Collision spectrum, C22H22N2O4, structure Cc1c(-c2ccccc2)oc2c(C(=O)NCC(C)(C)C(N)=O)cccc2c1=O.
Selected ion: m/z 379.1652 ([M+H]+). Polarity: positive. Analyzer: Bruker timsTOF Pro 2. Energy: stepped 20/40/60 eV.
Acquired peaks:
strong (above 30% of base peak): 147.009 263.071 362.139
medium (5-30%): 334.144 119.014
Ion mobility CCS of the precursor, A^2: 188.9
